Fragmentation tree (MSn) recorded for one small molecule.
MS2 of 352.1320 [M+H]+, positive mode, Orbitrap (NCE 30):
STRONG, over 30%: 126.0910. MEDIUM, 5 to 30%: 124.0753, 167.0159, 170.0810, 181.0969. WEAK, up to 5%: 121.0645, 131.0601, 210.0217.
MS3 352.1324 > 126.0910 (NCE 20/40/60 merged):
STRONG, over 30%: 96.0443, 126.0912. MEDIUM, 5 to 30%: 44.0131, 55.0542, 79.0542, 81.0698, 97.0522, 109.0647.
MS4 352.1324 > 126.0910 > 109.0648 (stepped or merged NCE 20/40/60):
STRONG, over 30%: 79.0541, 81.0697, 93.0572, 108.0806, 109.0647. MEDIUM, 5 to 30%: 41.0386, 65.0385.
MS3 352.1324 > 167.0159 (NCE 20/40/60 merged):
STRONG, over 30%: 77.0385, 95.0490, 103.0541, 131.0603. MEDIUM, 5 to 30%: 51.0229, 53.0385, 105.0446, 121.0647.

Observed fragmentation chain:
C16H22N3O4S+ -(C9H10N2O3S)-> C7H12NO+ -(H3N)-> C7H9O+
C16H22N3O4S+ -(C8H15N3O2)-> C8H7O2S+
1. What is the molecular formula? C16H21N3O4S
2. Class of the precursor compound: Benzenesulfonamides
3. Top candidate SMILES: CCC1=C(C)CN(C(=O)NCCc2ccc(S(N)(=O)=O)cc2)C1=O
